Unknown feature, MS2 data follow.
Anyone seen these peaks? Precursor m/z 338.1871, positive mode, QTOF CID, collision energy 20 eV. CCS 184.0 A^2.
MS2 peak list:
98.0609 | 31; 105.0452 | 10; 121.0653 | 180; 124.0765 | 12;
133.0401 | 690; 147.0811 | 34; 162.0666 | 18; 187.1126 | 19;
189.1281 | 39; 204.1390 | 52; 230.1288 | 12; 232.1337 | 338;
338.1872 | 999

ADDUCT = [M+H]+
FORMULA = C20H23N3O2
SMILES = COc1ccccc1CC1CCCN(C(=O)c2cc(C#N)cn2C)C1
